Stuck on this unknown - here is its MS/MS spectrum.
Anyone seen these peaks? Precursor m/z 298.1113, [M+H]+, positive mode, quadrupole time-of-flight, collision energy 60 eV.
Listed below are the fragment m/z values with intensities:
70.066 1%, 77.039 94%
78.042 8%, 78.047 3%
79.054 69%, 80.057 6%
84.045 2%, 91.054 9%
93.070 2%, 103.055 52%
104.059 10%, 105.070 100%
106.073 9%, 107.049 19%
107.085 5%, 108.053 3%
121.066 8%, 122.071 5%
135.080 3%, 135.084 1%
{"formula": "C14H19NO4S", "smiles": "Cc1ccc(OCC(=O)NC2CCS(=O)(=O)C2)c(C)c1", "name": "2-(2,4-dimethylphenoxy)-N-(1,1-dioxo-1lambda6-thiolan-3-yl)acetamide"}
